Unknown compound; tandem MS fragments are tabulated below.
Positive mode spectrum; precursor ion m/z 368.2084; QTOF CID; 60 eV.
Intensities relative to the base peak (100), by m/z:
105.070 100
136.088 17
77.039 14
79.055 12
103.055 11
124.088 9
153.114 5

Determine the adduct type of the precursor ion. [M+H]+. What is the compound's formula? C20H25N5O2. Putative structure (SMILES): Cc1ccc(CN2C(=O)CCC2C(=O)NCc2nnc3n2CCCC3)cc1.
